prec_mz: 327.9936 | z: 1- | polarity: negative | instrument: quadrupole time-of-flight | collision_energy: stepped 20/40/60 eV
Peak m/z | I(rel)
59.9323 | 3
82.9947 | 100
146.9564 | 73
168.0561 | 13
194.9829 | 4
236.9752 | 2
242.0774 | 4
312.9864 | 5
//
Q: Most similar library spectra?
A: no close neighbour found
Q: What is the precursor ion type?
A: [M-H]-
Q: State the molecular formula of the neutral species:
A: C10H10F3NO4S2
Q: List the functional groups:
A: carboxylic acid, sulfonamide, pyrrolidine, thiophene, trifluoromethyl
Q: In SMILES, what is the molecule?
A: C1CN(S(=O)(=O)c2cccs2)CC1(C(=O)O)C(F)(F)F
Q: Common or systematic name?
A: 1-(thiophene-2-sulfonyl)-3-(trifluoromethyl)pyrrolidine-3-carboxylic acid
